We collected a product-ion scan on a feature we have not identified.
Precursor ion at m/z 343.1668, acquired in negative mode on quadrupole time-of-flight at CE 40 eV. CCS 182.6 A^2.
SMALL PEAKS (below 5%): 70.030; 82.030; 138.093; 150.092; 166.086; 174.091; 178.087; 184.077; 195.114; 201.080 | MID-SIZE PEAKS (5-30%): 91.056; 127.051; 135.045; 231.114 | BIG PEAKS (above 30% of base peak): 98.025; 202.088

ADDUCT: [M-H]-
FORMULA: C19H24N2O4
GROUPS: carboxylic acid, amide, lactam, benzene ring
SMILES: O=C(O)c1ccc(CCNC(=O)C2CC(=O)N(C3CCCC3)C2)cc1
